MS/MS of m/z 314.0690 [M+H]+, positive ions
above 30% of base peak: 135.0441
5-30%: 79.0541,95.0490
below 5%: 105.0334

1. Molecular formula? C16H12ClN3O2
2. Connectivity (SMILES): Clc1ccc2ncnc(NCc3ccc4c(c3)OCO4)c2c1
3. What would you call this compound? MBCQ
4. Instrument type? Orbitrap ID-X
5. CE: 60% (normalized)
